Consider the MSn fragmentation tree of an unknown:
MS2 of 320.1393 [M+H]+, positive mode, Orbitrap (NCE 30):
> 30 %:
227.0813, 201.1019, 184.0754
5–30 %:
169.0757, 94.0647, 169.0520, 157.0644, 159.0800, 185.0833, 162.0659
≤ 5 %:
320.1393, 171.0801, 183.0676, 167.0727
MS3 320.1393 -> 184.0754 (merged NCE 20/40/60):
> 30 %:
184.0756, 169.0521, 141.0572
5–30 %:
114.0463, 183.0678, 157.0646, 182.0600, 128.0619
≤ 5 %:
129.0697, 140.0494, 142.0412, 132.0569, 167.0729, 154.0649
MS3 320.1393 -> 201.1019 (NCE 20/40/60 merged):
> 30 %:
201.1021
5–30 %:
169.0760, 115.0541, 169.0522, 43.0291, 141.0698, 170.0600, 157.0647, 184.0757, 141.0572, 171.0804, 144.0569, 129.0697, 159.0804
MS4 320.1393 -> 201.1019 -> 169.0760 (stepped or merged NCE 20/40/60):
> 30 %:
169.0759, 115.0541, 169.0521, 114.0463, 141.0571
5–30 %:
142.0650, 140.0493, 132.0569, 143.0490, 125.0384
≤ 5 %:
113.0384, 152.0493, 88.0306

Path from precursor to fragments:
C19H18N3O2+ -(C7H8N2O)-> C12H10NO+
C19H18N3O2+ -(C7H5NO)-> C12H13N2O+ -(CH4O)-> C11H9N2+
{"formula": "C19H17N3O2", "smiles": "c1(C=NNC(=O)Nc2ccccc2)c(OC)ccc2ccccc12"}
